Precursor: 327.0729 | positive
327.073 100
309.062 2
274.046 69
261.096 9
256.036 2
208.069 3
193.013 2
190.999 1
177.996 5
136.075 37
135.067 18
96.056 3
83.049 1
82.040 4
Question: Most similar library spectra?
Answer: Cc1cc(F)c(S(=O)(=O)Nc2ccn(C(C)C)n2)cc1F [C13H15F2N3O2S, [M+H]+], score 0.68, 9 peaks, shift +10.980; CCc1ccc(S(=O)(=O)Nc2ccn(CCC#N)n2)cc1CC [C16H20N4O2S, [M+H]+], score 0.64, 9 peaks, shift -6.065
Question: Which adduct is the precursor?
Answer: [M+H]+
Question: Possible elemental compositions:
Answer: C7H11F5N4O5 (+2.0 ppm), C13H12F2N4O2S (+2.2 ppm), C12H17ClF2N2O2S (-3.4 ppm); 92 CHNOPSFCl formulas within 10 ppm
Question: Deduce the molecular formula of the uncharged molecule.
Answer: C13H12F2N4O2S
Question: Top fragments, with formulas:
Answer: 274.046 C10H10F2N3O2S+; 135.067 C6H7N4+; 96.056 C4H6N3+; 82.040 C3H4N3+
Question: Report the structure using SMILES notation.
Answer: Cc1cc(F)c(S(=O)(=O)Nc2ccn(CCC#N)n2)cc1F
Question: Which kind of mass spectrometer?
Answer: Bruker timsTOF Pro 2
Question: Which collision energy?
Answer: 20 eV
Question: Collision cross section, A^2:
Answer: 168.8
